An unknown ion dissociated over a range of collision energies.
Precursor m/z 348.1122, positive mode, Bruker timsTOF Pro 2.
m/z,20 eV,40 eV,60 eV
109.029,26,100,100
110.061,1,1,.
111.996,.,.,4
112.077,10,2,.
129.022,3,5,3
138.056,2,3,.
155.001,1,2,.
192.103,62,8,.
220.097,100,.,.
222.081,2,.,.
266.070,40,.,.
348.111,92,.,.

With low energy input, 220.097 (C12H14NO3+) is the prominent product ion; with high energy input, 109.029 (C6H5O2+) is.
1. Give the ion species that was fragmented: [M+H]+
2. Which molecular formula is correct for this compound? C17H18ClN3O3
3. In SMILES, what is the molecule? Cc1ccc(C(=O)N2CCC(C(=O)Nc3ccc(Cl)cn3)CC2)o1
